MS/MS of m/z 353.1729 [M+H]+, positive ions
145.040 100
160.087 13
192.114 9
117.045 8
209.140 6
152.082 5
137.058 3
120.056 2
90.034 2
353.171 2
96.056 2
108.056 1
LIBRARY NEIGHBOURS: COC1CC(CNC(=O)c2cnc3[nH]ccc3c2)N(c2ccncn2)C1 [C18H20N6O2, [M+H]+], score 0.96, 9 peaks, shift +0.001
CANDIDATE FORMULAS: C18H20N6O2 (+2.4 ppm), C13H21ClN10 (+4.8 ppm), C23H20N4 (-9.0 ppm); 57 CHNOPSFCl formulas within 10 ppm
FORMULA: C18H20N6O2
FRAGMENTS: 209.140 C10H17N4O+, 192.114 C10H14N3O+, 160.087 C9H10N3+, 152.082 C7H10N3O+, 145.040 C8H5N2O+, 117.045 C7H5N2+
SMILES: COC1CC(CNC(=O)c2ccc3[nH]ncc3c2)N(c2ccncn2)C1
INSTRUMENT: Bruker timsTOF Pro 2
COLLISION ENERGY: 40 eV
CCS: 191.5
